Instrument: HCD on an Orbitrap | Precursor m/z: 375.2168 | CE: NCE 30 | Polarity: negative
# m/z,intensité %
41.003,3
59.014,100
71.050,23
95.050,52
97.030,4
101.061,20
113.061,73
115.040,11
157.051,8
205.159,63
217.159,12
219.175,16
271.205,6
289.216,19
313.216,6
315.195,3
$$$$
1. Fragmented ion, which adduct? [M-H]-
2. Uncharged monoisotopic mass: 376.2250
3. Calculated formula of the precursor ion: C22H31O5-
4. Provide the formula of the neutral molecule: C22H32O5
5. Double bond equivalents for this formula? 7
6. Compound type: Lipids and lipid-like molecules > Prenol lipids > Diterpenoids
7. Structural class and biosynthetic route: Terpenoids; Diterpenoids
8. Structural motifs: carboxylic acid, ester, ketone
9. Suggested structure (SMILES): CC(=O)OCC(=CC(=O)O)CCC1C(C)=CC(=O)C2C(C)(C)CCCC12C
10. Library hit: 16-Acetoxy-6-oxo-7,13-labdadien-15-oic acid
11. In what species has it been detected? Acritopappus confertus
